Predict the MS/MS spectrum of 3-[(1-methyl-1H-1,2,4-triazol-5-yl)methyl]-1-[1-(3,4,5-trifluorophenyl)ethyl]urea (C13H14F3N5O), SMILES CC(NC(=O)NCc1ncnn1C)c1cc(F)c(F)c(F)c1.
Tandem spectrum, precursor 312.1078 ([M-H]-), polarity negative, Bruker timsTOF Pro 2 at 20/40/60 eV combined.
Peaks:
intense (> 30 %): [111.005 [C6HF2-]; 131.011 [C6H2F3-]; 185.009 [C8H2F3NO-]; 200.033 [C9H5F3NO-]; 312.109 [C13H13F3N5O-]]
moderate (5–30 %): [82.041 [C3H4N3-]; 90.999 [C6F-]; 109.052 [C4H5N4-]; 137.046 [C5H5N4O-]; 154.072 [C5H8N5O-]; 229.059 [C10H8F3N2O-]]
faint (≤ 5 %): [120.031 [C4H2N5-]; 172.038 [C8H5F3N-]; 174.053 [C8H7F3N-]; 180.089 [C7H10N5O-]]
CCS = 167.4
